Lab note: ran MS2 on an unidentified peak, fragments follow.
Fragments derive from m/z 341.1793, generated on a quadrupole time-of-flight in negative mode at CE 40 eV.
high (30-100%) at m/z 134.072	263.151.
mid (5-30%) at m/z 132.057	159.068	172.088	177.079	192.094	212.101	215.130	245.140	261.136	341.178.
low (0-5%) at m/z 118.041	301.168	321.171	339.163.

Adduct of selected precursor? [M-H]-. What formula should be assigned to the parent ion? C16H23F2N4O2-. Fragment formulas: 263.151 C13H19N4O2-, 261.136 C13H17N4O2-, 212.101 C10H12F2N3-, 192.094 C10H11FN3-, 134.072 C7H8N3-. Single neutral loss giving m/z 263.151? C3H4F2. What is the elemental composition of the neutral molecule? C16H24F2N4O2. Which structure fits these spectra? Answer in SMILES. CCC(C)(CO)NC(=O)c1cnn2c1NC(C1CC1)CC2C(F)F.
